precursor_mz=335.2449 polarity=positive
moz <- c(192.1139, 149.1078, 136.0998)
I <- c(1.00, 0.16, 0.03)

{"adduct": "[M+H]+", "neutral_mass": "334.2369", "candidate_formulas": "C18H30N4O2 (+2.2 ppm), C17H35ClN2O2 (-3.2 ppm), C18H38OS2 (+3.6 ppm), C15H34N4O2S (-7.9 ppm); 13 CHNOPSFCl formulas within 10 ppm", "formula": "C18H30N4O2", "fragments": "192.1139 C10H14N3O+, 149.1078 C9H13N2+", "rdbe": "6", "smiles": "CC(C)CC1COCCN1C(=O)NCCc1cn2c(n1)CCCC2", "name": "N-(2-{5H,6H,7H,8H-imidazo[1,2-a]pyridin-2-yl}ethyl)-3-(2-methylpropyl)morpholine-4-carboxamide", "instrument": "Bruker timsTOF Pro 2", "collision_energy": "40 eV", "ccs": "187.3"}
